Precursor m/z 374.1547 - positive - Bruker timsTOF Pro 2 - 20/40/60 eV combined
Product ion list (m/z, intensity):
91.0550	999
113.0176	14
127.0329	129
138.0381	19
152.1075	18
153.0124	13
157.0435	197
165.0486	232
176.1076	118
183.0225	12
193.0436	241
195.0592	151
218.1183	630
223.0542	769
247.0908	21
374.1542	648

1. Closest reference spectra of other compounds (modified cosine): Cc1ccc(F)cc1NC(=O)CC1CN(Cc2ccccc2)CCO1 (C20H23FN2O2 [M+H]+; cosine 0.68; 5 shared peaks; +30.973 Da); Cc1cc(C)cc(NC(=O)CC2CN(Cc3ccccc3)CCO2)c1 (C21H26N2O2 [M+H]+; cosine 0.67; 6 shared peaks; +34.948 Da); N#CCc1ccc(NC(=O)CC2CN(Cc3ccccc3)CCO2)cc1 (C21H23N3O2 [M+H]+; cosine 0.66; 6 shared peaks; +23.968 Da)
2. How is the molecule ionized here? [M+H]+
3. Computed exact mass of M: 373.1460
4. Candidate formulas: C15H26ClF2NO5 (+1.8 ppm), C19H23N3O3S (+3.8 ppm), C11H19N9O6 (+4.3 ppm), C12H23F3N5O3P (-4.4 ppm), C17H25FNO5P (+5.3 ppm); 82 CHNOPSFCl formulas within 10 ppm
5. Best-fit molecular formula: C19H23N3O3S
6. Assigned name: 2-(4-benzylmorpholin-2-yl)-N-{4H,6H,7H-pyrano[4,3-d][1,3]thiazol-2-yl}acetamide
7. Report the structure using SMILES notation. O=C(CC1CN(Cc2ccccc2)CCO1)Nc1nc2c(s1)COCC2
